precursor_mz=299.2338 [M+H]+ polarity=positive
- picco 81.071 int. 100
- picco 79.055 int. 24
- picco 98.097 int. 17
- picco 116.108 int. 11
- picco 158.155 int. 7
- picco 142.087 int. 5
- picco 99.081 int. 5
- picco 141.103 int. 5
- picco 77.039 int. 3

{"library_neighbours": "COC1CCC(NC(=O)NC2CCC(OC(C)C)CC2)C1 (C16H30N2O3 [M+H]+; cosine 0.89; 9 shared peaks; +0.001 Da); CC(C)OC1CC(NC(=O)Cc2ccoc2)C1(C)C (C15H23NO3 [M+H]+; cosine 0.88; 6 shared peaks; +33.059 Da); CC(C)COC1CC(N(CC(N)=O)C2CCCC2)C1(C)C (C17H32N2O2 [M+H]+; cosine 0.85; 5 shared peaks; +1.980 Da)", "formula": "C16H30N2O3", "smiles": "CC(C)OC1CCC(NC(=O)NC2(CCO)CCC2)CC1", "instrument": "Bruker timsTOF Pro 2", "collision_energy": "40 eV", "ccs": "176.1"}
